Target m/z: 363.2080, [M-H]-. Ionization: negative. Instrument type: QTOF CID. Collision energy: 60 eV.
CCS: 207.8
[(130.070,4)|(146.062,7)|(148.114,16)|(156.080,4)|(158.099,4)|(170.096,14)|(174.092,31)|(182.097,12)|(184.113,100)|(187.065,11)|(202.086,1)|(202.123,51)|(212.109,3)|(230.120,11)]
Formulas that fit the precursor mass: C23H28N2O2 (+0.5 ppm), C15H29F5N2O2 (+1.0 ppm), C20H32ClF3 (+2.2 ppm); 33 CHNOPSFCl formulas within 10 ppm. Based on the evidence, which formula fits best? C23H28N2O2. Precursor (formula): C23H27N2O2-. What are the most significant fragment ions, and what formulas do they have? 230.120 C14H16NO2-; 202.123 C13H16NO-; 187.065 C11H9NO2-; 184.113 C13H14N-; 182.097 C13H12N-; 174.092 C11H12NO-; 170.096 C12H12N-; 148.114 C10H14N-. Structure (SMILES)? Cc1cccc(N2CC(C(=O)Nc3c(C)cccc3C(C)C)CC2=O)c1C.
